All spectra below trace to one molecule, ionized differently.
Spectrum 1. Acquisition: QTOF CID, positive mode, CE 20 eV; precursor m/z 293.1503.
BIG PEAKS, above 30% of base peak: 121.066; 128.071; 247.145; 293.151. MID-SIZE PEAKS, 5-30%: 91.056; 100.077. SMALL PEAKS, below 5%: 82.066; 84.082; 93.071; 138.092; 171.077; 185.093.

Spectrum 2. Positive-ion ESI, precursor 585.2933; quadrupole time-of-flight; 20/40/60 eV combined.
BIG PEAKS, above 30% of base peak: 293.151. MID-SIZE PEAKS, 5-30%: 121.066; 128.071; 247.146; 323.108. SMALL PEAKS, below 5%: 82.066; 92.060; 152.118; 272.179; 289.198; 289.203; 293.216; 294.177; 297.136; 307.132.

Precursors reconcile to 292.1430 from 293.1503 as [M+H]+; 292.1430 from 585.2933 as [2M+H]+.
Formula: C15H20N2O4
Fragments: from the [M+H]+ precursor, 247.145 C14H19N2O2+, 128.071 C6H10NO2+, 121.066 C8H9O+, 100.077 C5H10NO+, 91.056 C7H7+
Smiles: COc1ccccc1CNC(=O)CN1CCCC1C(=O)O
Name: 1-({[(2-methoxyphenyl)methyl]carbamoyl}methyl)pyrrolidine-2-carboxylic acid
